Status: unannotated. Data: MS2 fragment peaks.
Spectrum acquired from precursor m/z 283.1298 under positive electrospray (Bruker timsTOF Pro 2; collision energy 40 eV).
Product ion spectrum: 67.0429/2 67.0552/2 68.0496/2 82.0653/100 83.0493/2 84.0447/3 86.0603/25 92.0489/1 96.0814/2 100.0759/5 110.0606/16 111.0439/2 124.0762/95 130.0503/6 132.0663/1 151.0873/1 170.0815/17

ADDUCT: [M+H]+
FORMULA: C13H18N2O5
SMILES: Cc1noc(C)c1C(C)C(=O)N1CCOCC1C(=O)O
